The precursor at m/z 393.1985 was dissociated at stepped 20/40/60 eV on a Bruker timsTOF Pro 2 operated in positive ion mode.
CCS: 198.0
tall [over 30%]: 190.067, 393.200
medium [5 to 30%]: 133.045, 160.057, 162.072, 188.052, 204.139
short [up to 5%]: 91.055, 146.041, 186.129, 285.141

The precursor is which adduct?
[M+H]+
Deduce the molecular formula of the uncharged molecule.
C24H25FN2O2
Formula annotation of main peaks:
190.067 C11H9FNO+, 188.052 C11H7FNO+, 160.057 C10H7FN+
Identify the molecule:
[4-benzyl-1-(7-fluoro-2-methylquinoline-3-carbonyl)piperidin-4-yl]methanol
Report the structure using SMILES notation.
Cc1nc2cc(F)ccc2cc1C(=O)N1CCC(CO)(Cc2ccccc2)CC1
